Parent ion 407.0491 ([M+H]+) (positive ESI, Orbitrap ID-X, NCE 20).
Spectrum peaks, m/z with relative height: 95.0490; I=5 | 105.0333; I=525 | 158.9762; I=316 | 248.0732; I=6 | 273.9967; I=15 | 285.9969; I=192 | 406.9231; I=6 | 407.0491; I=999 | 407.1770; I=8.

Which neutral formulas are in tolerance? C18H16Cl2N4OS (-0.9 ppm), C18H9F3N2O6 (+1.4 ppm), C15H10F4N2O7 (-1.5 ppm), C14H11N6O7P (-2.1 ppm), C18H12F2N2O5S (-4.1 ppm); 135 CHNOPSFCl formulas within 5 ppm. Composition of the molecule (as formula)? C18H16Cl2N4OS. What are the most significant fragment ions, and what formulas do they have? 285.9969 C11H10Cl2N3S+, 158.9762 C7H5Cl2+, 105.0333 C7H5O+. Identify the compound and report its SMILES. Cn1c(CNC(=O)c2ccccc2)nnc1SCc1ccc(Cl)c(Cl)c1. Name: N-({5-[(3,4-dichlorobenzyl)sulfanyl]-4-methyl-4H-1,2,4-triazol-3-yl}methyl)benzamide.
